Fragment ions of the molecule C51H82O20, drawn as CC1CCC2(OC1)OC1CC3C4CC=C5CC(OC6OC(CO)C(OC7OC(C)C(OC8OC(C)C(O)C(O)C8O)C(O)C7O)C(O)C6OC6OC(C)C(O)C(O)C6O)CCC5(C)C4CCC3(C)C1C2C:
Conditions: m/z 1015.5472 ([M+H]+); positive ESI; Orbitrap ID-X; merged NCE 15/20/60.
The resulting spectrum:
data = [(71.0489,27,"C4H7O+"),(83.0488,34,"C5H7O+"),(85.0283,41,"C4H5O2+"),(111.0441,30,"C6H7O2+"),(129.0548,44,"C6H9O3+"),(147.0654,26,"C6H11O4+"),(239.0923,47),(253.1962,30,"C19H25+"),(257.1027,28,"C12H17O6+"),(293.1240,100,"C12H21O8+"),(397.3111,76,"C27H41O2+"),(415.3223,86,"C27H43O3+")]
